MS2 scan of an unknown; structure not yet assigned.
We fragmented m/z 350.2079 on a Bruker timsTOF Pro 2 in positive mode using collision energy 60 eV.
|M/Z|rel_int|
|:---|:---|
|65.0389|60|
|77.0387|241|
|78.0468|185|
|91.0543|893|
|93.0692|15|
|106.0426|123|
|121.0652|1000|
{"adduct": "[M+H]+", "formula": "C18H27N3O4", "smiles": "CCNC(=O)N1CCN(C(=O)C(C)OCc2cccc(OC)c2)CC1"}
